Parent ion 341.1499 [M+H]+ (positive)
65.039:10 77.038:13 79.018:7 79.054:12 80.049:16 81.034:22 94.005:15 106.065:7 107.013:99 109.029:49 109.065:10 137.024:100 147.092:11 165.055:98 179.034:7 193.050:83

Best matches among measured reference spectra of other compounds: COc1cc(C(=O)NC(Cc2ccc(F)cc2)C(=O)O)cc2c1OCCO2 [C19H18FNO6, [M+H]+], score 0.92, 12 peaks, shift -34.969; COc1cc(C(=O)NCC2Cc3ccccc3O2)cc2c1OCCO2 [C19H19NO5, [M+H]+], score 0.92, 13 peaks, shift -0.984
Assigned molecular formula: C19H20N2O4
Which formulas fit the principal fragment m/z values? 193.050 C10H9O4+; 165.055 C9H9O3+; 137.024 C7H5O3+; 109.029 C6H5O2+; 107.013 C6H3O2+; 81.034 C5H5O+; 80.049 C5H6N+; 77.038 C6H5+
Diagnostic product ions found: 77.038 = phenyl
Suggested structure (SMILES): c1(OC)cc(C(=O)N2CCCC2c2ccncc2)cc2c1OCCO2
Which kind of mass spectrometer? Bruker timsTOF Pro 2
Which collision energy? 60 eV
Collision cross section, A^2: 190.3
